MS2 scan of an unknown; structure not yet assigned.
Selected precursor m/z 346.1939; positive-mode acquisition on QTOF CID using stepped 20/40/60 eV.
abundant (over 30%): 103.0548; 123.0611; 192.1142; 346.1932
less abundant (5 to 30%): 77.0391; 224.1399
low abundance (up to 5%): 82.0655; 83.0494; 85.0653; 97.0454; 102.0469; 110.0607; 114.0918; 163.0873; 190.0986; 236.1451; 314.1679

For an [M+H]+ ion, the uncharged species has mass 346.1939 - 1.0073 = 345.1866 Da.
Against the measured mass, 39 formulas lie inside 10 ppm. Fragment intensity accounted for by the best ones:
C19H24FN3O2 +4.0 ppm, 100%
C14H22F3N7 -6.5 ppm, 99%
C12H21F2N9O +8.4 ppm, 100%
No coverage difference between C19H24FN3O2 and C12H21F2N9O was observed; formula = C19H24FN3O2 (+4.0 ppm, RDBE 9).
Main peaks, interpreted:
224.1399 C11H18N3O2+, loss of C8H7F
123.0611 C8H8F+, loss of C11H17N3O2
77.0391 C6H5+, loss of C13H20FN3O2; phenyl
Pieces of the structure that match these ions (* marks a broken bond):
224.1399 *N1CCC(OC)(c2nc(C3CC3)no2)CC1
123.0611 *C(C)c1ccccc1F
77.0391 *c1ccccc1*
Compound: COC1(c2nc(C3CC3)no2)CCN(C(C)c2ccccc2F)CC1; Formula: C19H24FN3O2
